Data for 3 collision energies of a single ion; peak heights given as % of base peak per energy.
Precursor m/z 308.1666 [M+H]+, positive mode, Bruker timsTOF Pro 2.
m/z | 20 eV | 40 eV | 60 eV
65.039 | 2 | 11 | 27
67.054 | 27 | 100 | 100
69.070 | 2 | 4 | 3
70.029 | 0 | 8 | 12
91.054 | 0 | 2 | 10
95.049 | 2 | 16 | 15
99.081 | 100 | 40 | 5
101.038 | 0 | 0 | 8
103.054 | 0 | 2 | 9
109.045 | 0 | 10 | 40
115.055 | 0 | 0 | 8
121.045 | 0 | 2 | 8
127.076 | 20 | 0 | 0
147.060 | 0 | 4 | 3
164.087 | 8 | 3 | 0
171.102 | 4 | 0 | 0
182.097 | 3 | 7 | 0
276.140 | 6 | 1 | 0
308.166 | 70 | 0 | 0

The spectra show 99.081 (C6H11O+) as the strongest signal at low energy, with 67.054 (C5H7+) taking its place at high energy.
Question: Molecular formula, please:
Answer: C17H22FNO3
Question: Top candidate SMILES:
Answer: COCC1(C(=O)N2CCOC(c3ccccc3F)C2)CCC1
Question: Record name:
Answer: 2-(2-fluorophenyl)-4-[1-(methoxymethyl)cyclobutanecarbonyl]morpholine
